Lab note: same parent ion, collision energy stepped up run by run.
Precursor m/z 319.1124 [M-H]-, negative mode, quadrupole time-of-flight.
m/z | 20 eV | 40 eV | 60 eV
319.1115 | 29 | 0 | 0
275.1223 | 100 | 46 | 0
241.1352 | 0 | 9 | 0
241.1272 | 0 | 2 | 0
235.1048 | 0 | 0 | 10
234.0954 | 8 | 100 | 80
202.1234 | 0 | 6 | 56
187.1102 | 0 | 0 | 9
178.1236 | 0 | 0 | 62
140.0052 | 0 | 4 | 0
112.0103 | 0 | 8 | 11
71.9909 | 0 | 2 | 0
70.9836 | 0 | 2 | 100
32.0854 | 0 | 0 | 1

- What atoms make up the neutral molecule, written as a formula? C16H20N2O3S
- Compound: 2-{[(adamantan-1-yl)formamido]methyl}-1,3-thiazole-4-carboxylic acid
- Please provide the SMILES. C12CC3CC(C1)CC(C(=O)NCc1nc(C(=O)O)cs1)(C3)C2
